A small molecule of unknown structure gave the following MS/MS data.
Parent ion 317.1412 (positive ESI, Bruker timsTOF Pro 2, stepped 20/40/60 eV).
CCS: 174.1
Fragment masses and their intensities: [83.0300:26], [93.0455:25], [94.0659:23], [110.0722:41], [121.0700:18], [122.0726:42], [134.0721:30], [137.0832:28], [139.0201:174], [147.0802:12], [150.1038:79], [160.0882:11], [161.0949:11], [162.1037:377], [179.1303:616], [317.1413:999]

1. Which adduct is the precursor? [M+H]+
2. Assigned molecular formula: C16H17FN4O2
3. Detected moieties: amide; phenol; benzene ring; aryl fluoride
4. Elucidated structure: O=C(NCc1nnc(C2CC2)n1C1CC1)c1c(O)cccc1F
